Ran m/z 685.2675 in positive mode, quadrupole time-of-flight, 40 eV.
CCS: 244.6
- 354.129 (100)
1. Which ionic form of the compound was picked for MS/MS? [2M+Na]+
2. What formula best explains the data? C16H20F3NO3
